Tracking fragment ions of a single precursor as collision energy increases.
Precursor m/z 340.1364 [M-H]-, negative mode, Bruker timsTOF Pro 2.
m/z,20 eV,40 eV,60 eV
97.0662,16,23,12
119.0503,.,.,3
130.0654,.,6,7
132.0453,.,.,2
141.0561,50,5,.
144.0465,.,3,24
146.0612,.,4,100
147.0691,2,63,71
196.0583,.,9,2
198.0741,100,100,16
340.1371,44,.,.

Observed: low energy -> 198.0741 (C10H10F2NO-) base peak; high energy -> 146.0612 (C9H8NO-) base peak.
Key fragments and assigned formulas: 198.0741 C10H10F2NO-; 147.0691 C9H9NO-; 146.0612 C9H8NO-; 141.0561 C7H9O3-; 97.0662 C6H9O-
Chemical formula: C17H21F2NO4
Can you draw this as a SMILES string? CC(C)(CC(=O)O)CC(=O)N1CCCc2cc(OC(F)F)ccc21
